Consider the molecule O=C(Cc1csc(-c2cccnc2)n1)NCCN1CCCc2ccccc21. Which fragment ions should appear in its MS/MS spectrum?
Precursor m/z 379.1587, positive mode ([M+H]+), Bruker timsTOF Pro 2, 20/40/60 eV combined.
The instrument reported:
246.0698; 100 <C12H12N3OS+> | 175.0332; 43 <C9H7N2S+> |
379.1593; 33 <C21H23N4OS+> | 202.0439; 32 <C10H8N3S+> |
203.0278; 11 <C10H7N2OS+> | 248.0667; 7 |
70.9953; 6 | 132.0816; 5 <C9H10N+> |
204.0361; 3 <C10H8N2OS+> | 160.1126; 3 <C11H14N+> |
177.0313; 3 | 105.0456; 2
